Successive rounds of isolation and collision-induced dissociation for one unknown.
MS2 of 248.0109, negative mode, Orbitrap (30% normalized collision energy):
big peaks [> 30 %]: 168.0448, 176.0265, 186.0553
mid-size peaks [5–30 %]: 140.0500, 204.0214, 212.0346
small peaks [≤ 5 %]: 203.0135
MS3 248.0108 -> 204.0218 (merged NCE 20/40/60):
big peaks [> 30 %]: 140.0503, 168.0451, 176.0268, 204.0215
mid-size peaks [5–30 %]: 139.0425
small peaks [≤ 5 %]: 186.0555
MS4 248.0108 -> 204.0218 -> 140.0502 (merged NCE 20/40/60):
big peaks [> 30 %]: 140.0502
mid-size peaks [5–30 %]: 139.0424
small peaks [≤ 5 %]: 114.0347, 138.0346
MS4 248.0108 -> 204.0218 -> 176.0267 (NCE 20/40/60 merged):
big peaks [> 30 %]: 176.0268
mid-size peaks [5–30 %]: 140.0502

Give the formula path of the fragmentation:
C12H7ClNO3- -(CO2)-> C11H7ClNO- -(CHClO)-> C10H6N-
C12H7ClNO3- -(CO2)-> C11H7ClNO- -(CO)-> C10H7ClN-
ADDUCT	[M-H]-
FORMULA	C12H8ClNO3
SMILES	O=C(O)c1ccc(=O)n(-c2cccc(Cl)c2)c1
NAME	1-(3-chlorophenyl)-6-oxo-1,6-dihydropyridine-3-carboxylic acid
